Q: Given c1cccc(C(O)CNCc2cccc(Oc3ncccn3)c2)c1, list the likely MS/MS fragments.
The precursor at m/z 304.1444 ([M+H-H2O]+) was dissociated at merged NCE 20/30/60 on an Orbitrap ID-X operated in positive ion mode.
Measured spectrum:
small peaks | 89.0381 [C7H5+] 142.0650
mid-size peaks | 91.0539 [C7H7+] 115.0538 [C9H7+] 116.0492 [C8H6N+] 130.0649 [C9H8N+] 157.0759 [C10H9N2+] 184.0632 [C11H8N2O+] 244.1123 287.1182 [C19H15N2O+]
big peaks | 185.0710 [C11H9N2O+] 304.1446 [C19H18N3O+]
